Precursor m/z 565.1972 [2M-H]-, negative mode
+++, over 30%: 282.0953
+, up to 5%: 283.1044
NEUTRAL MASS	283.1020
FORMULA	C14H15F2NO3
PRECURSOR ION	C28H29F4N2O6-
INSTRUMENT	Bruker timsTOF Pro 2
COLLISION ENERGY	20 eV
CCS	223.7
